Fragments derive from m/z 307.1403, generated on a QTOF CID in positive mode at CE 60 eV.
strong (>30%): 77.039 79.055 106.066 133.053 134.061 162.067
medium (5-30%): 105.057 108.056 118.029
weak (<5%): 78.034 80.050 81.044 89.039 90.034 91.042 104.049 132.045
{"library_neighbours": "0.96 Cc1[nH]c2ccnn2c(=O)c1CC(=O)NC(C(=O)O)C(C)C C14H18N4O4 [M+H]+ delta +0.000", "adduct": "[M+H]+", "neutral_mass": "306.1328", "formula": "C14H18N4O4", "smiles": "CCCN(CC(=O)O)C(=O)Cc1c(C)[nH]c2ccnn2c1=O"}
